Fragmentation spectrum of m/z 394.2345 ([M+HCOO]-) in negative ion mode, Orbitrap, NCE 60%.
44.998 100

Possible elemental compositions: C17H33F2N3S (-0.1 ppm), C19H31N3O3 (-0.7 ppm), C12H28FN9O2 (+3.7 ppm), C16H32FN3O4 (-4.0 ppm); 8 CHNOPSFCl formulas within 5 ppm. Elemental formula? C19H31N3O3. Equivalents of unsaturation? 6. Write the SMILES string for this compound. CC(C)(CNC(=O)NC1CCN(C(=O)C2CC2)CC1)C1=CCOCC1.
